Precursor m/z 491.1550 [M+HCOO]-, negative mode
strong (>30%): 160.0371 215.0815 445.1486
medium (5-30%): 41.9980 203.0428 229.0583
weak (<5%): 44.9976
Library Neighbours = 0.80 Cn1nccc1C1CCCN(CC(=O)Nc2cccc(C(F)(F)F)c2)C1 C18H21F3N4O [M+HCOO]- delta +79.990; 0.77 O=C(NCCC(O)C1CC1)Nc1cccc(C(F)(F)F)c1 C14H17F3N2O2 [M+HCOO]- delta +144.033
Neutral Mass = 446.1566
Candidate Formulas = C22H21F3N4O3 (+0.5 ppm), C15H27ClF3N6O2P (-1.3 ppm), C18H31N4O3PS2 (-1.6 ppm), C11H24ClF5N8O3 (-2.7 ppm), C18H28FN4O4PS (+3.4 ppm); 120 CHNOPSFCl formulas within 5 ppm
Formula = C22H21F3N4O3
Neutral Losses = CH2O2 (formic acid from the adduct) to 445.1486
Diagnostic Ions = 41.9980 = cyanate
Smiles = CCOc1ccc(-c2ccc(=O)n(CCNC(=O)Nc3ccc(C(F)(F)F)cc3)n2)cc1
Instrument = Orbitrap ID-X
Collision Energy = NCE 20%
